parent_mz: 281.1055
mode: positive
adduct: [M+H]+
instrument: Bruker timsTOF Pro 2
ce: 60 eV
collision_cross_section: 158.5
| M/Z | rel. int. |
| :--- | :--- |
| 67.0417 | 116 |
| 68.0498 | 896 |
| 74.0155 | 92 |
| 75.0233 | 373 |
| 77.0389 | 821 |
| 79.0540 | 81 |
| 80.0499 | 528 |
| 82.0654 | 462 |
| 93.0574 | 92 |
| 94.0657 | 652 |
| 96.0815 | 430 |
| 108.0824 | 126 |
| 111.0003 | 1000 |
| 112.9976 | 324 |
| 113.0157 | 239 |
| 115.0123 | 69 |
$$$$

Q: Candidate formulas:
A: C14H17ClN2O2 (+1.3 ppm), C12H16N4O2S (-4.2 ppm), C7H14ClFN8O (+6.8 ppm), C7H11F3N8O (-9.2 ppm); 29 CHNOPSFCl formulas within 10 ppm
Q: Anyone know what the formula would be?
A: C14H17ClN2O2
Q: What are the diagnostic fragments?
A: 77.0389 = phenyl
Q: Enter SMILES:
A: O=C(COc1ccccc1Cl)N1CCC2CNCC21
